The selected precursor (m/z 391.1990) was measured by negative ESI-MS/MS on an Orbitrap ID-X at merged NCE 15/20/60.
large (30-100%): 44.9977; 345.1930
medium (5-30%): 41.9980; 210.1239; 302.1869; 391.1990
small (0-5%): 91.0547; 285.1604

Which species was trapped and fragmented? [M+HCOO]-
Which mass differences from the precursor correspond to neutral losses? CH2O2 (formic acid from the adduct) to 345.1930
Q: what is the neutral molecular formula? C18H26N4O3
Inferred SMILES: NC(=O)NC(Cc1ccccc1)C(=O)NCC1CN2CCCC2CO1
